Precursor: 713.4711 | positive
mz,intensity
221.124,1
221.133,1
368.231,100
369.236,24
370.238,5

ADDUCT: [2M+Na]+
NEUTRAL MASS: 345.2416
FORMULA: C20H31N3O2
GROUPS: aniline nitrogen, urea, benzene ring, morpholine
SMILES: CCCNc1ccc(CNC(=O)N2CCOC3(CCCCC3)C2)cc1
NAME: N-{[4-(propylamino)phenyl]methyl}-1-oxa-4-azaspiro[5.5]undecane-4-carboxamide
INSTRUMENT: Bruker timsTOF Pro 2
COLLISION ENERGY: stepped 20/40/60 eV
CCS: 271.8
